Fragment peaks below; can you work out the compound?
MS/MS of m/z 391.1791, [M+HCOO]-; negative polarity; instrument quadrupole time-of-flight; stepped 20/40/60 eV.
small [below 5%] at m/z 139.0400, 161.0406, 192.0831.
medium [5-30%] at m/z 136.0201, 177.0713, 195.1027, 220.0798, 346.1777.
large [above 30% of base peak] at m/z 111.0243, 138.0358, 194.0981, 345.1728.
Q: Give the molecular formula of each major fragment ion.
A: 345.1728 C18H22FN4O2-; 194.0981 C11H13FNO-; 138.0358 C7H5FNO-
Q: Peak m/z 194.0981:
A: C11H13FNO-
Q: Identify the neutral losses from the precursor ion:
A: CH2O2 (formic acid from the adduct) to 345.1728
Q: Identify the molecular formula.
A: C18H23FN4O2
Q: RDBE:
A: 9
Q: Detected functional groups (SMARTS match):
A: urea; benzene ring; pyrazole; aryl fluoride
Q: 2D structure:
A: Cc1nn(C)c(C)c1NC(=O)NC1CC(C)(C)Oc2cc(F)ccc21
